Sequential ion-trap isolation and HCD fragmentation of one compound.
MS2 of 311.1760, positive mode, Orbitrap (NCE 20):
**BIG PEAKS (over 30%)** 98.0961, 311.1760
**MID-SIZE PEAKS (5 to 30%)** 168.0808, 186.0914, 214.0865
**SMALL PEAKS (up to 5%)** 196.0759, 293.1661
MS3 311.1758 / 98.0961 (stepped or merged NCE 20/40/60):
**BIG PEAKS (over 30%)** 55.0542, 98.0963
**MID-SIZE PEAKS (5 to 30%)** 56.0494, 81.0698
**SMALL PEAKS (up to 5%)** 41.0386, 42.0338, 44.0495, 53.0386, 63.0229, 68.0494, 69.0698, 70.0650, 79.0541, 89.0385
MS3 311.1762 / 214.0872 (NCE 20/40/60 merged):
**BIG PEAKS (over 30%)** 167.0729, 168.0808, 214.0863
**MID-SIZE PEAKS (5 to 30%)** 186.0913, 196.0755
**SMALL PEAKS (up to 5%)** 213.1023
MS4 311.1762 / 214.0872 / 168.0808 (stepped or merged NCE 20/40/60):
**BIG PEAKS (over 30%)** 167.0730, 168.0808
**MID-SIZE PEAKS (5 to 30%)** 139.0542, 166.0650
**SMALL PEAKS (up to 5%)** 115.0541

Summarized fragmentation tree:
C19H23N2O2+, minus C13H11NO2 gives C6H12N+
Question: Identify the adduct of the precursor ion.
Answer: [M+H]+
Question: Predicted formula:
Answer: C19H22N2O2
Question: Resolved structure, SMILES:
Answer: CC1CCC(O)CN1C(=O)c1nc2ccccc2cc1C1CC1
